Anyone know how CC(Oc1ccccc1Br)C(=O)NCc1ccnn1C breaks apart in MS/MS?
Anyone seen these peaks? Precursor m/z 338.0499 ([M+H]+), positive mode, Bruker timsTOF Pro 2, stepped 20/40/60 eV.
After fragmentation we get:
s, > 30 %	83.0604; 95.0605; 109.0763; 110.0715; 338.0505
m, 5–30 %	81.0446; 82.0526; 96.0580; 167.1057; 198.9753
w, ≤ 5 %	107.0605; 120.0567; 137.0712; 138.1029; 152.0820; 166.0979
CCS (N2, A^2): 170.4
